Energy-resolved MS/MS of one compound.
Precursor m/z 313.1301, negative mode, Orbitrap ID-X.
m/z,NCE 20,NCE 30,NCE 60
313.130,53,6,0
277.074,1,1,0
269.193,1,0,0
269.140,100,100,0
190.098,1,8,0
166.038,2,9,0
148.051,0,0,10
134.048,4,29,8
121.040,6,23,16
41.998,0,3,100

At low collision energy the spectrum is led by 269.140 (C15H17N4O-); at high energy, 41.998 (CNO-) takes over.
- What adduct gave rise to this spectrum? [M-H]-
- Annotate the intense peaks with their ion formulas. 269.140 C15H17N4O-; 148.051 C7H6N3O-; 134.048 C7H6N2O-; 121.040 C6H5N2O-; 41.998 CNO-
- Identify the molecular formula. C16H18N4O3
- Tentative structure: Cn1cc(C2CC(C(=O)O)CN(C(=O)c3ccncc3)C2)cn1
